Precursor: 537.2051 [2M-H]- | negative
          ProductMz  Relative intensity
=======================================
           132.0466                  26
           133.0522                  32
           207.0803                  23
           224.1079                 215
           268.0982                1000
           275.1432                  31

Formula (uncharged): C16H15NO3
Translate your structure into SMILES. Cc1ccc(CC(=O)Nc2ccc(C(=O)O)cc2)cc1
Substance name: 4-[2-(4-methylphenyl)acetamido]benzoic acid
MS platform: Bruker timsTOF Pro 2
CE: 20/40/60 eV combined
